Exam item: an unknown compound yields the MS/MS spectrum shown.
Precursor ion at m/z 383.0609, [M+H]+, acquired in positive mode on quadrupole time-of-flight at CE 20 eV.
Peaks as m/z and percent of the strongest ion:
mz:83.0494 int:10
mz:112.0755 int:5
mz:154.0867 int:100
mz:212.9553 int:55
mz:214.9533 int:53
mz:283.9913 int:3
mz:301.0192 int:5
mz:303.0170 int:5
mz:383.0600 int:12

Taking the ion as [M+H]+, the neutral mass is 383.0609 - 1.0073 = 382.0536 Da.
The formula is C16H19BrN2O4 (+2.1 ppm, RDBE 8).
Interpretation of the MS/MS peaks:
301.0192 C11H14BrN2O3+, loss of C5H6O
212.9553 C8H6BrO2+, loss of C8H14N2O2
154.0867 C8H12NO2+, loss of C8H8BrNO2
112.0755 C6H10NO+, loss of C10H10BrNO3
83.0494 C5H7O+, loss of C11H13BrN2O3
Portions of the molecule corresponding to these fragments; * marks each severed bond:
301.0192 *NCCC(=O)NCc1cc(Br)c2c(c1)OCO2
212.9553 *Cc1cc(Br)c2c(c1)OCO2
154.0867 *C(=O)CCNC(=O)C1CC1C
112.0755 *CNC(=O)C1CC1C
In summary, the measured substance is CC1CC1C(=O)NCCC(=O)NCc1cc(Br)c2c(c1)OCO2, of composition C16H19BrN2O4.
